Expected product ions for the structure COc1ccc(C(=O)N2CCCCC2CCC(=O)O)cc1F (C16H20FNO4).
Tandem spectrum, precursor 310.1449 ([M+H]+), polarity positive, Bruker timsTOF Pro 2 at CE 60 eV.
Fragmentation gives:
'153.036','73' [C8H6FO2+]
'125.040','48' [C7H6FO+]
'110.017','55' [C6H3FO+]
'97.045','17' [C6H6F+]
'95.030','100' [C6H4F+]
'77.039','53'
'75.024','17'
'74.016','7'
